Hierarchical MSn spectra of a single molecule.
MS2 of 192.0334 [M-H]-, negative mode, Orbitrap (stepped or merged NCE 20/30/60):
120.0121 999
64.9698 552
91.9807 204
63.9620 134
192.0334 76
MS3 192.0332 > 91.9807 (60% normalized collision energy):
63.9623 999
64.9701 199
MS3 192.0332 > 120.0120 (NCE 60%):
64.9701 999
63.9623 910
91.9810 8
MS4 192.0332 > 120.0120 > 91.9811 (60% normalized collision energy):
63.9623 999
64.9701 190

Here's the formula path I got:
C6H10NO4S- -(C5H8O2)-> CH2NO2S-
C6H10NO4S- -(C3H4O2)-> C3H6NO2S- -(C2H4)-> CH2NO2S-
FORMULA	C6H11NO4S
SMILES	C(CC(=O)O)N1CCCS1(=O)=O
